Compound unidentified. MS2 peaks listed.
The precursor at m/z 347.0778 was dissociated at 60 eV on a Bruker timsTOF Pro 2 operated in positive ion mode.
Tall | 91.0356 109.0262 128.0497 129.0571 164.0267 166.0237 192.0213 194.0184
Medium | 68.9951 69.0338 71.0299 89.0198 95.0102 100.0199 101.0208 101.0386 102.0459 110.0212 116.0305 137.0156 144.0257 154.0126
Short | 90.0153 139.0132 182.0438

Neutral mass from [M+H]+: 347.0778 - 1.0073 = 346.0705 Da.
Taking C15H14ClF3N2O2 from the 114 candidates at 10 ppm (+2.7 ppm error, RDBE 8).
Interpreting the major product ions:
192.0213 C10H7ClNO+, loss of C5H8F3NO
164.0267 C9H7ClN+, loss of C6H8F3NO2
128.0497 C9H6N+, loss of C6H9ClF3NO2
109.0262 C4H4F3+, loss of C11H11ClN2O2
91.0356 C4H5F2+, loss of C11H10ClFN2O2
Substructure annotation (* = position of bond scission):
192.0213 *C(=O)c1c(C)[nH]c2ccc(Cl)cc12
164.0267 *c1c(C)[nH]c2ccc(Cl)cc12
128.0497 *c1ccc2[nH]c(C)c(*)c2c1
Our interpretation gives 1-(5-chloro-2-methyl-1H-indole-3-carbonyl)-3-(trifluoromethyl)pyrrolidin-3-ol (C15H14ClF3N2O2): Cc1[nH]c2ccc(Cl)cc2c1C(=O)N1CCC(O)(C(F)(F)F)C1
